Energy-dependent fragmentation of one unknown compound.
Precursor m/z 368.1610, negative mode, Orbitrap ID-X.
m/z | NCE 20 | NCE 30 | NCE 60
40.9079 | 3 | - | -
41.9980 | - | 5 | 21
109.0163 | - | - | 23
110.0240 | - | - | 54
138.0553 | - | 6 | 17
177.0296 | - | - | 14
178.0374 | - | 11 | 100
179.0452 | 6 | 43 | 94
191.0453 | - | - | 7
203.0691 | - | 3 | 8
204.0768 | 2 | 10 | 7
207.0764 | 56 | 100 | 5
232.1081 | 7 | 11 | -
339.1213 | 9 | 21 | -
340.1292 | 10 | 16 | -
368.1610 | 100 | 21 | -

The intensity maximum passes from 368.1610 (C20H22N3O4-) at low energy to 178.0374 (C8H6N2O3-) at high energy.
Which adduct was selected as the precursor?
[M-H]-
Assigned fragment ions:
340.1292 C18H18N3O4-; 339.1213 C18H17N3O4-; 232.1081 C12H14N3O2-; 207.0764 C10H11N2O3-; 179.0452 C8H7N2O3-; 178.0374 C8H6N2O3-; 177.0296 C8H5N2O3-; 138.0553 C7H8NO2-
What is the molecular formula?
C20H23N3O4
SMILES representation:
CCOc1cn2c(cc1=O)C(=O)N(CCNC(=O)c1ccccc1C)CC2
